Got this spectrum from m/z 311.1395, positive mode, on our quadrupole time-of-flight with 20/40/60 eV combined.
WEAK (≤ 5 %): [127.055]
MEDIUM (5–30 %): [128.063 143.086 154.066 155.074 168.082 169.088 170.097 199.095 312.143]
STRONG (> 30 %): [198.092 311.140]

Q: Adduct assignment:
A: [M+H]+
Q: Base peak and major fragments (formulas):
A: 198.092 C13H12NO+, 170.097 C12H12N+, 168.082 C12H10N+, 155.074 C11H9N+, 154.066 C11H8N+
Q: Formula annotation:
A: C18H18N2O3
Q: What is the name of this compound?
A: 1-[5-(4-methylphenyl)pyridine-3-carbonyl]pyrrolidine-3-carboxylic acid
Q: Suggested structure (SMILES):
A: c1(C)ccc(-c2cncc(C(=O)N3CCC(C(=O)O)C3)c2)cc1
